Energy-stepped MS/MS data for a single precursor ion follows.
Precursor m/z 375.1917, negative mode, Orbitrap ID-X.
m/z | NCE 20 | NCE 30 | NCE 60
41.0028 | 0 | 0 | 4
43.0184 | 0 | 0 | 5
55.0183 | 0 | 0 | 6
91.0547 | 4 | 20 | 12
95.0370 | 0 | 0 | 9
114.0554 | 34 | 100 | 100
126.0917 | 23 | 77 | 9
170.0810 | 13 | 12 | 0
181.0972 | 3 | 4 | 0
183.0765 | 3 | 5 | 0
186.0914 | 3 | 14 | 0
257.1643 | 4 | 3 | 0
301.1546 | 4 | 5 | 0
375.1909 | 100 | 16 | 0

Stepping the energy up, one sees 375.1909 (C20H27N2O5-) lose its lead to 114.0554 (C5H8NO2-).
ADDUCT: [M-H]-
FRAGMENTS: 186.0914 C12H12NO-, 170.0810 C8H12NO3-, 126.0917 C7H12NO-, 114.0554 C5H8NO2-, 91.0547 C7H7-
FORMULA: C20H28N2O5
SMILES: CCOC(=O)C(CCc1ccccc1)NC(C)C(=O)N1CCCC1C(=O)O
NAME: enalapril
